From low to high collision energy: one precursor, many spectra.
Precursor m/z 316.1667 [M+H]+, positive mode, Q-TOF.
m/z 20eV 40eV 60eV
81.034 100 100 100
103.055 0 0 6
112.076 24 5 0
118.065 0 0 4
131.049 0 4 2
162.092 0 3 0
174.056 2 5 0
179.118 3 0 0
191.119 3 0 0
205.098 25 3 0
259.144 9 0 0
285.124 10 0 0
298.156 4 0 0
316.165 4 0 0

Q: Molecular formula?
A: C17H21N3O3
Q: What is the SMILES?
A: CNC(=O)c1cccc(CCNC(=O)N(C)Cc2ccco2)c1
